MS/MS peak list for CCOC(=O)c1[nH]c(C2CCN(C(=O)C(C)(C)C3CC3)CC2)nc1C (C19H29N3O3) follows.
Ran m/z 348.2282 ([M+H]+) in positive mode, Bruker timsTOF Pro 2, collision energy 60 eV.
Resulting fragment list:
192.1141;100 C10H14N3O+, 164.0831;87, 190.0982;85 C10H12N3O+, 175.0880;82 C10H11N2O+, 147.0926;38 C9H11N2+, 136.0881;33, 83.0863;28 C6H11+, 132.0692;25 C8H8N2+, 135.0570;24 C7H7N2O+, 147.0566;24 C8H7N2O+, 92.0500;19 C6H6N+, 135.0930;17 C8H11N2+
